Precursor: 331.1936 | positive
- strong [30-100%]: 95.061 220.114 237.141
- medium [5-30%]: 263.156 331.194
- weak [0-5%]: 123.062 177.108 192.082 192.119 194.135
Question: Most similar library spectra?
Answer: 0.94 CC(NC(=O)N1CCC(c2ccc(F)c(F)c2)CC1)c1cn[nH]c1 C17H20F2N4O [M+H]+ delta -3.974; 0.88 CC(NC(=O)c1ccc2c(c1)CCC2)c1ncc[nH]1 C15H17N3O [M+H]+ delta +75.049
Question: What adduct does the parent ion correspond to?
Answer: [M+H]+
Question: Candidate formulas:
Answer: C20H27ClN2 (+0.1 ppm), C15H24F2N4O2 (-1.2 ppm), C18H23FN4O (+2.2 ppm), C14H28F2O6 (+2.8 ppm), C8H24F2N10S (-3.3 ppm); 29 CHNOPSFCl formulas within 10 ppm
Question: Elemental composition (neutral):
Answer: C18H23FN4O
Question: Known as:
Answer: 4-(4-fluoro-2-methylphenyl)-N-[1-(1H-pyrazol-4-yl)ethyl]piperidine-1-carboxamide
Question: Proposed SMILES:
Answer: Cc1cc(F)ccc1C1CCN(C(=O)NC(C)c2cn[nH]c2)CC1
Question: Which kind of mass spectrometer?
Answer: Bruker timsTOF Pro 2
Question: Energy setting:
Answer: 20 eV
Question: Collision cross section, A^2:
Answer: 187.4
